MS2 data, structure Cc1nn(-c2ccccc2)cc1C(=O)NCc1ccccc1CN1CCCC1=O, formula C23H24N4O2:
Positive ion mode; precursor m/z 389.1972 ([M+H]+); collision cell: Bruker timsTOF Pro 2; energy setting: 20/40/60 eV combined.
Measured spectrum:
peak 105.071 10 C8H9+, peak 116.050 5 C8H6N+, peak 159.093 10 C10H11N2+, peak 185.072 100 C11H9N2O+, peak 187.124 9 C12H15N2+, peak 188.109 17 C12H14NO+, peak 231.114 6 C13H15N2O2+, peak 389.198 13 C23H25N4O2+
